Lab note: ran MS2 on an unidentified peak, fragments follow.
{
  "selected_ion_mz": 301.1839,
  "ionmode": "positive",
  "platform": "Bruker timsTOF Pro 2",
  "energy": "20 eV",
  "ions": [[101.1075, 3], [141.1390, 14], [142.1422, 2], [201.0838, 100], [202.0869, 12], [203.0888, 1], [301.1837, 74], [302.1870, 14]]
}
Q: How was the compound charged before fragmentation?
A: [M+H]+
Q: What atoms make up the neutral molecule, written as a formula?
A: C14H22F2N4O
Q: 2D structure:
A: CC(CNc1ccc(OC(F)F)cn1)N1CCN(C)CC1
